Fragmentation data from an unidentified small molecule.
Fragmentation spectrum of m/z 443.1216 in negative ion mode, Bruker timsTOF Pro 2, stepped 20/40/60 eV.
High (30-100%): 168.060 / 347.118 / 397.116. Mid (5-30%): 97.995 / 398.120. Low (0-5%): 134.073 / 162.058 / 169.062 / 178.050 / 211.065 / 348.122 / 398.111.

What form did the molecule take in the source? [M+HCOO]-. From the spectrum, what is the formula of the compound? C17H20F2N4O3S. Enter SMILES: COc1ccc(CNC(=O)N2CCN(c3nccs3)CC2)c(OC(F)F)c1. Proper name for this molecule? N-{[2-(difluoromethoxy)-4-methoxyphenyl]methyl}-4-(1,3-thiazol-2-yl)piperazine-1-carboxamide.
